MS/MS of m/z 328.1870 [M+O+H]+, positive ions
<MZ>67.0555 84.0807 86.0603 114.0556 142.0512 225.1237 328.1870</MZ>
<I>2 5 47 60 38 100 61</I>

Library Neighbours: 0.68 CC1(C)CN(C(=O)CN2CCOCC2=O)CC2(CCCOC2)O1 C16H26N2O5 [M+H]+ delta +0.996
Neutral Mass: 311.1845
Candidate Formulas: C15H25N3O4 (+1.0 ppm), C13H30FN3S2 (-5.5 ppm), C13H22FN7O (-7.0 ppm), C13H24F3N3O2 (+8.8 ppm); 20 CHNOPSFCl formulas within 10 ppm
Formula: C15H25N3O4
Smiles: O=C(CN1CCOCC1=O)NC1CCCC1N1CCC(O)C1
Instrument: Bruker timsTOF Pro 2
Collision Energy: stepped 20/40/60 eV
Ccs: 174.0
